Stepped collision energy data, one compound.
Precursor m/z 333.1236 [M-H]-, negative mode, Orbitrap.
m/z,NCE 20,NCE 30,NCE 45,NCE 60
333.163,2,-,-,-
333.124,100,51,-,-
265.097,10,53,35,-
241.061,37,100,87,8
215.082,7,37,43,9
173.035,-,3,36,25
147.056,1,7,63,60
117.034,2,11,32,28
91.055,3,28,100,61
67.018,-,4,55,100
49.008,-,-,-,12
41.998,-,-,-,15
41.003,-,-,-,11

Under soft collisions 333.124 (C20H17N2O3-) leads; under hard collisions 67.018 (C4H3O-) leads.
Assigned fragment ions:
265.097 C16H13N2O2-, 241.061 C13H9N2O3-, 215.082 C12H11N2O2-, 173.035 C9H5N2O2-, 147.056 C8H7N2O-, 117.034 C8H5O-, 91.055 C7H7-, 67.018 C4H3O-
Formula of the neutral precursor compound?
C20H18N2O3
Structure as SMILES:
c1coc(C(=O)Nc2ccc(C)c(NC(=O)Cc3ccccc3)c2)c1
